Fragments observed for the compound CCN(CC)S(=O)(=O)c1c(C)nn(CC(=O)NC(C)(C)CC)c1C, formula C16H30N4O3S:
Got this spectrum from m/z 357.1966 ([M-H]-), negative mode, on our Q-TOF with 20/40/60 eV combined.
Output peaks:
94.0542 → 0.08
107.0615 → 0.05
108.0698 → 0.27
109.0775 → 0.36
158.0174 → 0.06
172.0316 → 0.70
173.0381 → 0.59
216.0796 → 0.10
216.0836 → 0.03
230.0950 → 0.07
244.1130 → 0.92
357.1971 → 1.00
CCS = 184.3
